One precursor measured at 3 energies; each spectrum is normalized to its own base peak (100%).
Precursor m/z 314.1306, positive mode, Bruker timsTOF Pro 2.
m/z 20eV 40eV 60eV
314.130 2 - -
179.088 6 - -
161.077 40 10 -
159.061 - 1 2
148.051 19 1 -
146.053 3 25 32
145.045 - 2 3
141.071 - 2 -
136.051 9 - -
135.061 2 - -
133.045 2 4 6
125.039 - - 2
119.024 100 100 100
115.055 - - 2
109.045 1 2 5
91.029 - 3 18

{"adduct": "[M+H]+", "formula": "C17H16FN3O2", "name": "5-cyano-N-{[(2R,3S)-2-(4-fluorophenyl)oxolan-3-yl]methyl}-1H-pyrrole-3-carboxamide", "smiles": "N#Cc1cc(C(=O)NCC2CCOC2c2ccc(F)cc2)c[nH]1"}
